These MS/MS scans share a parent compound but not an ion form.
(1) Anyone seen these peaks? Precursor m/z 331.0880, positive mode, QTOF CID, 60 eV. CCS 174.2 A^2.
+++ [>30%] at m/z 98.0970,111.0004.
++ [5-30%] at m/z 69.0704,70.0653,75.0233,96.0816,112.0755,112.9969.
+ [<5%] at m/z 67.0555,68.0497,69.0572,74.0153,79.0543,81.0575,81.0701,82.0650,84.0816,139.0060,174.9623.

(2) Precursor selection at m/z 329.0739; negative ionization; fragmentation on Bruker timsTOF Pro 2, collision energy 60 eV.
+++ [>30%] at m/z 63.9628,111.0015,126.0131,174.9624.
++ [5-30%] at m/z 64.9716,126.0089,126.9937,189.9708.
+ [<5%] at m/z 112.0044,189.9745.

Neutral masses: 330.0807 from 331.0880 as [M+H]+; 330.0812 from 329.0739 as [M-H]-.
FORMULA: C14H19ClN2O3S
FRAGMENTS: from the [M-H]- precursor, 189.9745 C6H5ClNO2S-, 174.9624 C6H4ClO2S-, 64.9716 HO2S-, 63.9628 O2S-
SMILES: CC(=O)N1CCC(CNS(=O)(=O)c2cccc(Cl)c2)CC1
